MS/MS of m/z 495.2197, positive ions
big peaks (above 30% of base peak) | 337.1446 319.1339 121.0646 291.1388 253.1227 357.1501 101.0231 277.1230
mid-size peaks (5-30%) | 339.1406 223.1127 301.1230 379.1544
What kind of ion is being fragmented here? [M+H]+. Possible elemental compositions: C20H38Cl2F2N2O5 (-0.3 ppm), C21H29F2N8O2P (+1.0 ppm), C26H32F2O7 (+1.6 ppm), C19H35N4O9P (-3.5 ppm), C33H26N4O (+3.6 ppm); 152 CHNOPSFCl formulas within 5 ppm. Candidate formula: C26H32F2O7. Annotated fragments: 357.1501 C21H22FO4+; 337.1446 C18H22FO5+; 319.1339 C18H20FO4+; 253.1227 C17H17O2+; 101.0231 C4H5O3+. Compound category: Steroids and steroid derivatives / Pregnane steroids. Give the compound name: fluocinonide. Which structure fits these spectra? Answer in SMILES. CC(=O)OCC(=O)C12OC(C)(C)OC1CC1C3CC(F)C4=CC(=O)C=CC4(C)C3(F)C(O)CC12C. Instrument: Orbitrap ID-X. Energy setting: NCE 15%.
